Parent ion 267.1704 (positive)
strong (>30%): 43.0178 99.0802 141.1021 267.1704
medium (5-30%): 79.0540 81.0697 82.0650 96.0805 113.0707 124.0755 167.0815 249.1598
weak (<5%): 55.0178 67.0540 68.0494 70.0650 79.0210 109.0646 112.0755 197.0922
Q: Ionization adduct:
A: [M+H]+
Q: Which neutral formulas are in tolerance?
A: C14H22N2O3 (+0.3 ppm), C12H24F2N2S (+1.1 ppm), C9H23ClN6O (+3.5 ppm), C11H23FN2O4 (-4.0 ppm), C8H23N6O2P (+4.2 ppm); 6 CHNOPSFCl formulas within 5 ppm
Q: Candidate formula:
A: C14H22N2O3
Q: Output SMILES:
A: C1CN(C(=O)C2OC(C)CC2C)CC12CNC(=O)C2
Q: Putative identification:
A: 7-(3,5-dimethyloxolane-2-carbonyl)-2,7-diazaspiro[4.4]nonan-3-one
Q: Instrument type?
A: Orbitrap ID-X, MSn scans merged into one pseudo-MS2
Q: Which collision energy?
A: stepped or merged NCE 20/30/40/60
